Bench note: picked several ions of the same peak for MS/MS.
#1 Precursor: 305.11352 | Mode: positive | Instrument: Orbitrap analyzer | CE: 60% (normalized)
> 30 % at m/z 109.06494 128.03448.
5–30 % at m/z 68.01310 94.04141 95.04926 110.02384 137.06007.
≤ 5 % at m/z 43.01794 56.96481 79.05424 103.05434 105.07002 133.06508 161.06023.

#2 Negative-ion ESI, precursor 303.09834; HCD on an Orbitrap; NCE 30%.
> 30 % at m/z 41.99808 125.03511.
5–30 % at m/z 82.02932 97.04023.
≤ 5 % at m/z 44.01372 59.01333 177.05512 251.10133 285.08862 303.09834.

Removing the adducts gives 304.1062 from 305.11352 as [M+H]+, 304.1056 from 303.09834 as [M-H]-.
{"formula": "C15H16N2O5", "fragments": "from the [M+H]+ precursor, 110.02384 C5H4NO2+, 109.06494 C7H9O+, 95.04926 C6H7O+, 94.04141 C6H6O+, 68.01310 C3H2NO+", "smiles": "COc1cccc(C(CC(=O)O)NC(=O)c2ncoc2C)c1"}
